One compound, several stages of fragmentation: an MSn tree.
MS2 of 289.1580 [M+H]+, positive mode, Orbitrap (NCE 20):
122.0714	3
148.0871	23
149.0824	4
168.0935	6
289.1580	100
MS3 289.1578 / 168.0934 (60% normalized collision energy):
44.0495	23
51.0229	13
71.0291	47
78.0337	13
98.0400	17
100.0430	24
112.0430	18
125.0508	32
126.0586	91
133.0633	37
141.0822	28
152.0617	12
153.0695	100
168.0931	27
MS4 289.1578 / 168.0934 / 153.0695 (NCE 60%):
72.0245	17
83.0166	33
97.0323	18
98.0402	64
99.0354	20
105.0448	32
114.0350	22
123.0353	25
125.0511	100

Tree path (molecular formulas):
C14H18FN6+, minus C6H7N3 gives C8H11FN3+, minus CH3 gives C7H8FN3+
- Which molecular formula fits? C14H17FN6
- Structure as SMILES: CCc1ncnc(N2CCN(c3ncccn3)CC2)c1F
